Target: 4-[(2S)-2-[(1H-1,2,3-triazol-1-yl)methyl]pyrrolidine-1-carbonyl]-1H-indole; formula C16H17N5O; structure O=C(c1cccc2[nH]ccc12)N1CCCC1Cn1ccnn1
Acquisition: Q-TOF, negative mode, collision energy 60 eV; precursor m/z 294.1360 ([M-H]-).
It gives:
m/z	intensité	attribution
115.0419	1.00	C8H5N-
116.0495	0.40	C8H6N-
129.0596	0.37
CCS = 176.7
